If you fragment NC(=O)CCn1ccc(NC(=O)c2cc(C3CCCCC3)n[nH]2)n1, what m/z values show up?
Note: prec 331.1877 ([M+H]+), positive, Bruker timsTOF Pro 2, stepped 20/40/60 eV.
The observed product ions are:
**DOMINANT (> 30 %)** 331.189 314.162 177.103
**INTERMEDIATE (5–30 %)** 260.151 242.141
**MINOR (≤ 5 %)** 313.178 272.151 155.094 138.067
Collision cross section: 188.1
